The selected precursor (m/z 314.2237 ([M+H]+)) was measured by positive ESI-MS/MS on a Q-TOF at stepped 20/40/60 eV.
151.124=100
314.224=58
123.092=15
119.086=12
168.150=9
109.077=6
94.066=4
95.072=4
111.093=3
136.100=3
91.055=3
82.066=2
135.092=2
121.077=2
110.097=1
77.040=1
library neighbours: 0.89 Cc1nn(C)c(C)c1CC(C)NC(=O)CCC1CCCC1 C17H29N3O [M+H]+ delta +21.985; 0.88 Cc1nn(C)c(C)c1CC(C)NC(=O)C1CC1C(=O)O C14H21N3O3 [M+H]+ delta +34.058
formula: C19H27N3O
smiles: Cc1ccc(C)c(CC(=O)NC(C)Cc2c(C)nn(C)c2C)c1
